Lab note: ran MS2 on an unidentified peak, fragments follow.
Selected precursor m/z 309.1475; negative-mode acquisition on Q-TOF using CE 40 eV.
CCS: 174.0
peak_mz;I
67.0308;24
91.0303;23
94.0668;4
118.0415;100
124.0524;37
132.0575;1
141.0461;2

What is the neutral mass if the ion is [M-H]-? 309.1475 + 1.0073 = 310.1548 Da.
A 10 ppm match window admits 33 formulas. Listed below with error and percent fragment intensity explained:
C16H18N6O +1.8 ppm, 100%
C13H19FN6O2 -1.9 ppm, 100%
C14H23N4O2P -3.5 ppm, 100%
Tie-break: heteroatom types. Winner C16H18N6O (+1.8 ppm, RDBE 11); runner-up C13H19FN6O2 needs more element kinds.
Formulas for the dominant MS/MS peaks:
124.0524 C5H6N3O-, loss of C11H11N3
118.0415 C6H4N3-, loss of C10H13N3O
91.0303 C5H3N2-, loss of C11H14N4O
67.0308 C3H3N2-, loss of C13H14N4O
Fragment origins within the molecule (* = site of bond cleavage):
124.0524 *n1ccc(C(=O)NC)n1
118.0415 *N(*)c1ccc(C#N)cn1
67.0308 *c1ccn(*)n1
Spectrum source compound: CNC(=O)c1ccn(C2CCCN(c3ccc(C#N)cn3)C2)n1, C16H18N6O.
